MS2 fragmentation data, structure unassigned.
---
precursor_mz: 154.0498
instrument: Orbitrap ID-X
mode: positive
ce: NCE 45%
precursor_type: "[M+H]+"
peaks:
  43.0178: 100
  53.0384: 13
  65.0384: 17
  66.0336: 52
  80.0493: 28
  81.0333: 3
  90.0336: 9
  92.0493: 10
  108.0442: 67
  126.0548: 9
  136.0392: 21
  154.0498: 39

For [M+H]+ the neutral molecule weighs 154.0498 - 1.0073 = 153.0425.
Neutral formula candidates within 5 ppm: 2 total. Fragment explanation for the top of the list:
C7H7NO3 -0.5 ppm, 100%
C5H9F2NS +1.0 ppm, 4%
Annotation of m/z 108.0442 as C6H6NO+ requires C7H7NO3; C5H9F2NS cannot supply it.
Selected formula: C7H7NO3 (error -0.5 ppm, RDBE 5).
With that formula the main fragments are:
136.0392 C7H6NO2+, loss of water (H2O)
126.0548 C6H8NO2+, loss of carbon monoxide (CO)
108.0442 C6H6NO+, loss of formic acid (or H2O + CO) (CH2O2)
92.0493 C6H6N+, loss of CH2O3
90.0336 C6H4N+, loss of CH4O3
80.0493 C5H6N+, loss of C2H2O3
66.0336 C4H4N+, loss of C3H4O3
Structural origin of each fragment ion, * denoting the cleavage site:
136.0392 *C(=O)c1cc(C)[nH]c(=O)c1
108.0442 *c1cc(C)[nH]c(=O)c1
Q: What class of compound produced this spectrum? Pyridines and derivatives
Formula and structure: C7H7NO3; Cc1cc(C(=O)O)cc(=O)[nH]1
